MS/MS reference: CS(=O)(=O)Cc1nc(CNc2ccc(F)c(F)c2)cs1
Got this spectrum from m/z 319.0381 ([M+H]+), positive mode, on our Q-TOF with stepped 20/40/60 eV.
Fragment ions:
67.042|2% 70.995|6% 84.003|4% 110.007|37% 111.015|76% 112.003|2% 113.010|4% 126.002|5% 164.031|3% 166.047|10% 180.063|4% 190.000|100%[C6H8NO2S2+] 191.996|11% 198.019|5% 199.027|4% 240.053|11%[C11H10F2N2S+] 319.038|10%[C12H13F2N2O2S2+]
Collision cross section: 165.6
